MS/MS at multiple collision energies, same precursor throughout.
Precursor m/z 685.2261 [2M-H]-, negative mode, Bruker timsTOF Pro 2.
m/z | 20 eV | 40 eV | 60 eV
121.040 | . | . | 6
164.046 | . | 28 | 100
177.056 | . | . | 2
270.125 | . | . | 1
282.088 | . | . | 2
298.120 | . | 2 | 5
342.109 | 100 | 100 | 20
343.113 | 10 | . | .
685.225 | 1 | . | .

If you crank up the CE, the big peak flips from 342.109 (C17H16N3O5-) to 164.046 (C7H6N3O2-).
- For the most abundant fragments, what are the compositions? 342.109 C17H16N3O5-; 164.046 C7H6N3O2-
- Formula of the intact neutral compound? C17H17N3O5
- Enter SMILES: COc1ccc(C(CC(=O)O)NC(=O)c2ccc(C(N)=O)cn2)cc1
- Title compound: 3-[(5-carbamoylpyridin-2-yl)formamido]-3-(4-methoxyphenyl)propanoic acid
